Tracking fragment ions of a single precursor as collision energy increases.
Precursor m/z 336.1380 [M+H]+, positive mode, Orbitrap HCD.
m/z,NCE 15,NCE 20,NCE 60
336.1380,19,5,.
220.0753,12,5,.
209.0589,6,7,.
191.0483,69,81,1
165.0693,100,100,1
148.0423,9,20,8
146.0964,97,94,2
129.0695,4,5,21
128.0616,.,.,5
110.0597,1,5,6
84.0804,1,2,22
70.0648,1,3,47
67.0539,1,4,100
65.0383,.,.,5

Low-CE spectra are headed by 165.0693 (C5H13N2O2S+); high-CE spectra are headed by 67.0539 (C5H7+).
FORMULA	C16H21N3O3S
SMILES	NS(=O)(=O)CC1CCCN1C(=O)NC1C2Cc3ccccc3C21
